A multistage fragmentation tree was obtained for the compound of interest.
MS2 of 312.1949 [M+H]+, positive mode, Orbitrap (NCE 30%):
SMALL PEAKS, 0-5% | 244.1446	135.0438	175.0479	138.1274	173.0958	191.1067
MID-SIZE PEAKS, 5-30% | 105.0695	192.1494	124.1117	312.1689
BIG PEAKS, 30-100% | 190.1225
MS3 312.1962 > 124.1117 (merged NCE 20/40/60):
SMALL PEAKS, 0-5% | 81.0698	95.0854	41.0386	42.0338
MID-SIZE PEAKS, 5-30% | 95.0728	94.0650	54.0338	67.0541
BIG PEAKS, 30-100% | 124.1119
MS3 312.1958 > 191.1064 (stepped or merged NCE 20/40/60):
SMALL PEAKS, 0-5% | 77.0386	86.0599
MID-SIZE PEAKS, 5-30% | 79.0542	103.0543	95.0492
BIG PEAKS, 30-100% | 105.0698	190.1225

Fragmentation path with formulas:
C20H26NO2+ -(C8H11N)-> C12H15O2+
FORMULA	C20H25NO2
SMILES	Cc1ccc(OCCCC(=O)NCCc2ccccc2)c(C)c1
